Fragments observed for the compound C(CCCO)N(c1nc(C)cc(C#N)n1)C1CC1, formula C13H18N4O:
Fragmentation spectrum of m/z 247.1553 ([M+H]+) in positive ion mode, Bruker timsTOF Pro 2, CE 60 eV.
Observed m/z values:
91.0297=1.00 "C5H3N2+"
93.0453=0.41 "C5H5N2+"
105.0459=0.36
108.0564=0.33
118.0405=0.36 "C6H4N3+"
120.0561=0.26 "C6H6N3+"
147.0679=0.34 "C7H7N4+"
159.0674=0.47 "C8H7N4+"
CCS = 155.9
